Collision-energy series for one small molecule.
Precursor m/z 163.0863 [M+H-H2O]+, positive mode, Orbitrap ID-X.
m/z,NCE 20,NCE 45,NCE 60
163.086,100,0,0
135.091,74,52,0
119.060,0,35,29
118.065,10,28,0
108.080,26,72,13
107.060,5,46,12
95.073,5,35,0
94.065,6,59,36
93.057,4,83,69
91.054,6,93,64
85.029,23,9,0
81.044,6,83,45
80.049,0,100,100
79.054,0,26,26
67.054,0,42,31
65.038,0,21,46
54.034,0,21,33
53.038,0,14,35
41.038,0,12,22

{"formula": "C9H12N2O2", "smiles": "O=C(O)c1n[nH]c2c1CCCCC2"}
